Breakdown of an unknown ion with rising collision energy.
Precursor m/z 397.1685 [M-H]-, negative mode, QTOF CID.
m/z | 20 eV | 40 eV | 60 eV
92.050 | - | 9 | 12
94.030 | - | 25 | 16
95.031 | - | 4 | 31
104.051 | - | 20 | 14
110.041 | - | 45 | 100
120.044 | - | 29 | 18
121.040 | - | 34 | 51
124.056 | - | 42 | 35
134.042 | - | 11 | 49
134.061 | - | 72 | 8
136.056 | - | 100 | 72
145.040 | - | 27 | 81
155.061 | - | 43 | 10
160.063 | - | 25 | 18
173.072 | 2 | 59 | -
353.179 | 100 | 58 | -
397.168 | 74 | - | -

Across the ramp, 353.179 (C20H22FN4O-) is the base peak at the low end and 110.041 (C6H5FN-) at the high end.
Question: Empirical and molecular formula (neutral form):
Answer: C21H23FN4O3
Question: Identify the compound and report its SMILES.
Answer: N(C(=O)c1ccc(C(=O)O)cn1)C1(CN2CCN(c3ccc(F)cc3)CC2)CC1
